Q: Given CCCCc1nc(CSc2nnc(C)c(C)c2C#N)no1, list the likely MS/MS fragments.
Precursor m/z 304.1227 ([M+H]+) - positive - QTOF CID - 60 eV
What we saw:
93.975 <23.7> | 105.045 <26.1> = C6H5N2+ | 119.060 <23.6> = C7H7N2+ | 134.072 <100.0> = C7H8N3+ | 151.033 <44.2> = C7H7N2S+ | 165.036 <21.3> | 166.044 <21.7> = C7H8N3S+ | 178.044 <21.4> = C8H8N3S+
Ion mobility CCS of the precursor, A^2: 172.0
